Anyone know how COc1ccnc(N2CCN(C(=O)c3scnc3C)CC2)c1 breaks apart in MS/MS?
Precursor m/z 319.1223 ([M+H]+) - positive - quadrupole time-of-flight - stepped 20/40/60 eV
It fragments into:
strong (>30%): 126.002 [C5H4NOS+] 319.123 [C15H19N4O2S+]
medium (5-30%): 98.006 [C4H4NS+] 70.996 151.087 [C8H11N2O+]
weak (<5%): 169.044 [C7H9N2OS+] 192.114 [C10H14N3O+]
CCS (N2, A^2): 171.7
